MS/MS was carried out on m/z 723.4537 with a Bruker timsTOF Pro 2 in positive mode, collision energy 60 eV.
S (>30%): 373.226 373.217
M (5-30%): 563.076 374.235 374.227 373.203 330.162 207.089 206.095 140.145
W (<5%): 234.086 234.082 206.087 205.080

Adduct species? [2M+Na]+. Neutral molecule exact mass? 350.2318. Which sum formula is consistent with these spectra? C18H30N4O3. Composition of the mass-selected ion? C36H60N8NaO6+. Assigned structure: COC1CC(c2nnc(C)o2)N(C(=O)C(C(C)C)N2CCCCC2)C1.
